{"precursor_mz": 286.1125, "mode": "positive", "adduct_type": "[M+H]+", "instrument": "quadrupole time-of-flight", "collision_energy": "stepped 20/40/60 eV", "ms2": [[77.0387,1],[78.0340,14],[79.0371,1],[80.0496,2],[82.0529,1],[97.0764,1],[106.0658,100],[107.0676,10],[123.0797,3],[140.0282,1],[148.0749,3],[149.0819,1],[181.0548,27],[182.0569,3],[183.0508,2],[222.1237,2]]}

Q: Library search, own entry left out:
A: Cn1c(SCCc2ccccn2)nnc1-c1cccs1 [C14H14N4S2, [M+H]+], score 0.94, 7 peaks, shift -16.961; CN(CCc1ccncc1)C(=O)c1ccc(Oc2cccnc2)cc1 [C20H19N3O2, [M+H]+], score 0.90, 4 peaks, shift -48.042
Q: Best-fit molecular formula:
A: C14H15N5S
Q: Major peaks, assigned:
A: 181.0548 C7H9N4S+, 148.0749 C7H8N4+, 106.0658 C7H8N+, 78.0340 C5H4N+
Q: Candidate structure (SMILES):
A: Cc1cc2nnc(SCCc3ccccn3)n2c(C)n1
